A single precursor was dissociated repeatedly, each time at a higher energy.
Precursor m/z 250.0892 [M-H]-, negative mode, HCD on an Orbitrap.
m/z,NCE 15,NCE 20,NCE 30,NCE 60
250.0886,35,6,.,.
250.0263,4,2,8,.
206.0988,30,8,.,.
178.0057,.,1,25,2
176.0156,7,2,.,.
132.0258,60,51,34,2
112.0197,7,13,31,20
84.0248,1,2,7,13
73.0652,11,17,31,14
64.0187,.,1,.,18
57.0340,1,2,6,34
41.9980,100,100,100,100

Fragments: 84.0248 C4H3FN-, 57.0340 C3H5O-, 41.9980 CNO-
Formula: C10H15F2NO4
Smiles: N(CC1C(C(=O)O)C1(F)F)C(=O)OC(C)(C)C
